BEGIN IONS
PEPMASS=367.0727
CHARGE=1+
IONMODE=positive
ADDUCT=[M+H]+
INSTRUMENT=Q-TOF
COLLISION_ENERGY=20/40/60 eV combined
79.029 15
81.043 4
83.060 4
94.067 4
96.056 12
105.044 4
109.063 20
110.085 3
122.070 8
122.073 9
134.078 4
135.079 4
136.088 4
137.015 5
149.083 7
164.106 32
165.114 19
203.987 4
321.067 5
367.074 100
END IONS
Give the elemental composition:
C16H16Cl2N4O2
Formula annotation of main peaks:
321.067 C15H15Cl2N4+; 165.114 C8H13N4+; 96.056 C4H6N3+; 83.060 C4H7N2+; 79.029 C4H3N2+
Compound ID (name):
2-(2,3-dichlorophenyl)-2-[4-(pyrazin-2-yl)piperazin-1-yl]acetic acid
Molecular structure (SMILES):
O=C(O)C(c1cccc(Cl)c1Cl)N1CCN(c2cnccn2)CC1
